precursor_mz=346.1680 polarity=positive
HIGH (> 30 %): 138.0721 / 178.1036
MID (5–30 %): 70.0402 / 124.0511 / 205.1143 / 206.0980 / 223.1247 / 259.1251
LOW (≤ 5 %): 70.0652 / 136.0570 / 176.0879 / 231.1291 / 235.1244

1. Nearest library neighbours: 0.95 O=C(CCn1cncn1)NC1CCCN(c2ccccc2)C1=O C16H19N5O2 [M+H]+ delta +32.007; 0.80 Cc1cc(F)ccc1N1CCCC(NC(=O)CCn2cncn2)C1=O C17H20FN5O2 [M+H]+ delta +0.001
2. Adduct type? [M+H]+
3. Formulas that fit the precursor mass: C17H20FN5O2 (+1.8 ppm), C16H25ClFN3O2 (-3.5 ppm), C12H27NO10 (-8.0 ppm), C15H19F4N5 (+8.9 ppm), C14H21F6N3 (-9.4 ppm); 50 CHNOPSFCl formulas within 10 ppm
4. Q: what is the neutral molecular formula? C17H20FN5O2
5. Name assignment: N-[1-(2-fluoro-5-methylphenyl)-2-oxopiperidin-3-yl]-3-(1H-1,2,4-triazol-1-yl)propanamide
6. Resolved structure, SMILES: Cc1ccc(F)c(N2CCCC(NC(=O)CCn3cncn3)C2=O)c1
7. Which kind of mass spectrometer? Bruker timsTOF Pro 2
8. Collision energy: 40 eV
9. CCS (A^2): 174.1
